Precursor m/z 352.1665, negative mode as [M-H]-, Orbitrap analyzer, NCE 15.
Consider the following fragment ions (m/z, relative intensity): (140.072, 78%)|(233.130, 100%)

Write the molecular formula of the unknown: C20H23N3O3
Write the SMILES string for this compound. O=C(Nc1ccccc1)NC1CCCC(OC(=O)Nc2ccccc2)C1
